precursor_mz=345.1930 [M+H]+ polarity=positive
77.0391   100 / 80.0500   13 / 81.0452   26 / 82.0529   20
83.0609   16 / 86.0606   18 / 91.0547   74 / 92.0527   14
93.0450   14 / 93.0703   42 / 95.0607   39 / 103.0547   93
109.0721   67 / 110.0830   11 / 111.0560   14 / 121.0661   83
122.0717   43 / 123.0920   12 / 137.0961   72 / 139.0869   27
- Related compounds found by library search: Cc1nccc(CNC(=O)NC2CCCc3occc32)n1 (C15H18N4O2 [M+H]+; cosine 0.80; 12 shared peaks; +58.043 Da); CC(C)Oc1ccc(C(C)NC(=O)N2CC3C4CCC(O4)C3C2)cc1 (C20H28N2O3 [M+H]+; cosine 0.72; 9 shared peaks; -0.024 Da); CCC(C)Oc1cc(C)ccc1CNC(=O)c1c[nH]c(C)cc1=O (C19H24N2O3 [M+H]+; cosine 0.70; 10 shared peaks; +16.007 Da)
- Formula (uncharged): C18H24N4O3
- m/z 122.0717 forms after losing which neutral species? C12H17NO3
- Identify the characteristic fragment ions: 91.0547 = benzyl/tropylium, 77.0391 = phenyl
- List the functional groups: phenol; urea; benzene ring; morpholine; pyrazole
- SMILES: CCn1cc(C2CN(C(=O)NC(C)c3cccc(O)c3)CCO2)cn1
- Instrument: Bruker timsTOF Pro 2
- CE: 60 eV
- Collision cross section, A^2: 175.2
